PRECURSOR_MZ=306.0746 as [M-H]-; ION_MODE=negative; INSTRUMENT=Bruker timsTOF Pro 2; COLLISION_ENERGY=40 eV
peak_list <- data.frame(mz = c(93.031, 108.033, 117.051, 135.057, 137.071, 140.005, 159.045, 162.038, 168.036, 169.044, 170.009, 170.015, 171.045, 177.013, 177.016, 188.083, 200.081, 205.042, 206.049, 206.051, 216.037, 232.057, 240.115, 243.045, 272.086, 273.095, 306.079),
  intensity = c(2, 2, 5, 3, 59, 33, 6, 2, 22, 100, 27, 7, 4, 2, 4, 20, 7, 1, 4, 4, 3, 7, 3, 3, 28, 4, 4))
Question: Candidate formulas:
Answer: C16H12F3NO2 (-0.4 ppm), C14H17N3OS2 (+1.9 ppm), C13H13N3O6 (+4.7 ppm), C10H17N3O6S (-6.3 ppm); 57 CHNOPSFCl formulas within 10 ppm
Question: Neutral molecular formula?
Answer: C14H17N3OS2
Question: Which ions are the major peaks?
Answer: 169.044 C7H9N2OS-, 140.005 C5H4N2OS-, 137.071 C7H9N2O-
Question: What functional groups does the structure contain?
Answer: thioether, thiazole, pyrimidine
Question: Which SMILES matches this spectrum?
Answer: CCCc1cc(O)nc(SCc2csc(C3CC3)n2)n1
